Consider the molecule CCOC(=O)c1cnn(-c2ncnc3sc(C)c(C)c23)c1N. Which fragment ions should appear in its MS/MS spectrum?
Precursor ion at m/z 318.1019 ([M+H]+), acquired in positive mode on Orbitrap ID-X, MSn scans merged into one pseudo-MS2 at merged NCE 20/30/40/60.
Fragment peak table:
58.9949   3, 65.0385   7, 92.0494   5, 93.0572   6, 109.0106   6, 110.0348   10, 129.0446   2, 130.0525   5, 136.0216   12, 148.0089   7, 151.0325   3, 161.0168   6, 163.0324   100, 272.0601   88, 318.1021   6
